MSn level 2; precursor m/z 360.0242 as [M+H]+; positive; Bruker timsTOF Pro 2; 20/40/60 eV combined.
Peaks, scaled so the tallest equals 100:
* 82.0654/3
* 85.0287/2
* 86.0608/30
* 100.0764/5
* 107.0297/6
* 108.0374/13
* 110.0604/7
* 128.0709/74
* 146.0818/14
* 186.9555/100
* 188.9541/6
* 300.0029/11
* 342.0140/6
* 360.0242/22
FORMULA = C14H15BrFNO4
SMILES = O=C(O)CC1CN(C(=O)Cc2ccc(F)c(Br)c2)CCO1
